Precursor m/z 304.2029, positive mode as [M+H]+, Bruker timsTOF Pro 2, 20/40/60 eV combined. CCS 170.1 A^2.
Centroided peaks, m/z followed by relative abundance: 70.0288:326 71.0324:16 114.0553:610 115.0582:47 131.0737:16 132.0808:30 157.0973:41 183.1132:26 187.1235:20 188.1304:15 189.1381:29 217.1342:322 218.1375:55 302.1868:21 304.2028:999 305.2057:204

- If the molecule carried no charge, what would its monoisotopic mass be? 303.1947
- Write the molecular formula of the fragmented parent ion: C17H26N3O2+
- List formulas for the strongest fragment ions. 217.1342 C13H17N2O+, 114.0553 C5H8NO2+, 70.0288 C3H4NO+
- Annotate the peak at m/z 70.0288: C3H4NO+
- Neutral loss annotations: C4H9NO (morpholine) to 217.1342
- Formula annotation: C17H25N3O2
- How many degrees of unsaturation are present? 7
- What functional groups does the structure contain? aniline nitrogen, urea, benzene ring, piperazine, morpholine
- Propose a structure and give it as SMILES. Cc1cccc(C)c1N1CCN(C(=O)N2CCOCC2)CC1
